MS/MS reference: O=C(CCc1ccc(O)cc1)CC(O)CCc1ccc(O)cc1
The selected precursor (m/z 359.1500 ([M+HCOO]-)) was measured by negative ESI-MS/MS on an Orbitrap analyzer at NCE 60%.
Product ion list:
41.003: 70 C2HO-; 43.019: 69 C2H3O-; 44.998: 51; 57.034: 71 C3H5O-; 149.061: 100 C9H9O2-
